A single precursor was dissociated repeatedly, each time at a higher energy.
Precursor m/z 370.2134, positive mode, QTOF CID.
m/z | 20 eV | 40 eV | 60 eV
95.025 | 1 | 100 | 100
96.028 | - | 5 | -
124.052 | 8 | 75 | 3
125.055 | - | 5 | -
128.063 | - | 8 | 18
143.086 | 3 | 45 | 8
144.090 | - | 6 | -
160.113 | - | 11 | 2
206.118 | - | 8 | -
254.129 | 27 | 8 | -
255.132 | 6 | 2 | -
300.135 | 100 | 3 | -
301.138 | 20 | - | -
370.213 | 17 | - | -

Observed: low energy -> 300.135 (C16H18N3O3+) base peak; high energy -> 95.025 (C4H3N2O+) base peak.
Q: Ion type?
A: [M+H]+
Q: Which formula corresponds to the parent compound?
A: C21H27N3O3
Q: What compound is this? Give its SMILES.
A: CCC(CC)n1nccc1C(=O)N1CCC(C(=O)O)(c2ccccc2)CC1
Q: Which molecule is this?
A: 1-[1-(pentan-3-yl)-1H-pyrazole-5-carbonyl]-4-phenylpiperidine-4-carboxylic acid
